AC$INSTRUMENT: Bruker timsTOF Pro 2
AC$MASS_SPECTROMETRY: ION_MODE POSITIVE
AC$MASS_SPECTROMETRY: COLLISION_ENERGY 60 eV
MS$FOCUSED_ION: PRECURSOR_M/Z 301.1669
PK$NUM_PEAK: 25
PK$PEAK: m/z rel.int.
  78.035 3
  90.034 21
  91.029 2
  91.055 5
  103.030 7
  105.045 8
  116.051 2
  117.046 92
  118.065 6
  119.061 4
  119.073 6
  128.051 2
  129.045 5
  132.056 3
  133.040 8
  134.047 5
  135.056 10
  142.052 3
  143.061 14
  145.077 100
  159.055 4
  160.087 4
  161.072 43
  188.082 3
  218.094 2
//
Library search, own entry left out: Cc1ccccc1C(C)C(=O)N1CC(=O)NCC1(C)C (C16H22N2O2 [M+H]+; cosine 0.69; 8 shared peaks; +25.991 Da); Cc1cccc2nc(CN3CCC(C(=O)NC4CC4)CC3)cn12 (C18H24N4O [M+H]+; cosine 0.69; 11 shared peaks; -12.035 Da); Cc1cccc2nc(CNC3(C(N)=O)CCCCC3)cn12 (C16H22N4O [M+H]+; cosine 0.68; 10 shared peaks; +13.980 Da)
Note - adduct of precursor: [M+H]+
Formula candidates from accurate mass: C9H20N10S (+1.0 ppm), C14H25N2O3P (-2.2 ppm), C16H20N4O2 (+3.3 ppm); 24 CHNOPSFCl formulas within 10 ppm
What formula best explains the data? C16H20N4O2
Connectivity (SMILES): CC1CN(C)CC(c2nc(-c3cc(C4CC4)ccn3)no2)O1
